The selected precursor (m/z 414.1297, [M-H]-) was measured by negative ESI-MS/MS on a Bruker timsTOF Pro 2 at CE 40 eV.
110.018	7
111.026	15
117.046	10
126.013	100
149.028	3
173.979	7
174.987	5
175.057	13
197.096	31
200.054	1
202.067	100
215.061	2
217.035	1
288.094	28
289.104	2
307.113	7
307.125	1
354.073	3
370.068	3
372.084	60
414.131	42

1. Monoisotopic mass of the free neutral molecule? 415.1366
2. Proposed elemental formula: C21H22FN3O3S
3. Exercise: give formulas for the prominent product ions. 372.084 C18H15FN3O3S-, 354.073 C18H13FN3O2S-, 174.987 C6H4FO3S-, 111.026 C6H4FO-
4. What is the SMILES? CC(C)Oc1ccc(F)cc1S(=O)(=O)Nc1cc(C2CC2)nn1-c1ccccc1
